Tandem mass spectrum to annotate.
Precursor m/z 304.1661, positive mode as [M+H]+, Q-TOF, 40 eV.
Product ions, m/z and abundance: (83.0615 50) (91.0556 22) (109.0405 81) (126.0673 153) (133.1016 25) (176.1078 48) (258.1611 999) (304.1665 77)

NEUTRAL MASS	303.1583
NEUTRAL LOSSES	CH2O2 (formic acid (or H2O + CO)) to 258.1611
FORMULA	C16H21N3O3
GROUPS	carboxylic acid, amide, pyrazole
SMILES	C1C2CC3CC(C2)C(NC(=O)c2ccnn2C)(C(=O)O)C1C3
NAME	2-(1-methyl-1H-pyrazole-5-amido)adamantane-2-carboxylic acid
